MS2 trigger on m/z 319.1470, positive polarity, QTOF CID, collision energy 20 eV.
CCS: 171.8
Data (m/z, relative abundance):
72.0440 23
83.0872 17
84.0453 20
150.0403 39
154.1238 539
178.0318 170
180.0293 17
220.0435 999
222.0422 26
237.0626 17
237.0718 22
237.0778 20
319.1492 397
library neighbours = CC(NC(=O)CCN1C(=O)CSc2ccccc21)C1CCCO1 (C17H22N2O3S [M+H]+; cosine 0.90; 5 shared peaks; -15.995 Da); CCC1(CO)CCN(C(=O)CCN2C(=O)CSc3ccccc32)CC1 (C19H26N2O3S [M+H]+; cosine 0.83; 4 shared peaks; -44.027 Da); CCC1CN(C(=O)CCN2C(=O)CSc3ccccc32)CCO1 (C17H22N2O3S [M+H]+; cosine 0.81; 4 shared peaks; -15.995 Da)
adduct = [M+H-H2O]+
formula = C17H24N2O3S
groups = amide; lactam; alcohol; thioether; benzene ring
smiles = CC(C)C(C)(O)CNC(=O)CCN1C(=O)CSc2ccccc21
